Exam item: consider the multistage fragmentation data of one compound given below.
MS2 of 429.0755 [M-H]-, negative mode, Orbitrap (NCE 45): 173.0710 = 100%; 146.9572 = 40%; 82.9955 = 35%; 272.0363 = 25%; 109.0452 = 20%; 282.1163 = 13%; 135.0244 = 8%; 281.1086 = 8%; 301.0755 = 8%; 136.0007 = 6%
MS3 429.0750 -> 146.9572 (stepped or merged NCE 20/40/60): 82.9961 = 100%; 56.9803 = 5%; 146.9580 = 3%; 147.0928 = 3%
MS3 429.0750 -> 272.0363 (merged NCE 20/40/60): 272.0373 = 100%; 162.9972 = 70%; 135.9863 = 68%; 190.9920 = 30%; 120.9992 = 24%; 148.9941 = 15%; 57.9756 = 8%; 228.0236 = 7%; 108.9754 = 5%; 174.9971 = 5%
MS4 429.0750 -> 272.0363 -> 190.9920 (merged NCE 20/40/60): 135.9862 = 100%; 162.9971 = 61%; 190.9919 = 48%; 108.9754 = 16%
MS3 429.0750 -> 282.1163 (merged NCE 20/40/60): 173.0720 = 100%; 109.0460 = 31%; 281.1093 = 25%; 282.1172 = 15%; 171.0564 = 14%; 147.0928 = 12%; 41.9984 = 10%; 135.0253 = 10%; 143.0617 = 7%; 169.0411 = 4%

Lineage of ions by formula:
C21H18FN2O3S2- -(C17H15FN2O)-> C4H3O2S2-
{"formula": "C21H19FN2O3S2", "smiles": "O=C(Cc1ccc(F)cc1)Nc1ccc2c(c1)N(S(=O)(=O)c1cccs1)CCC2"}
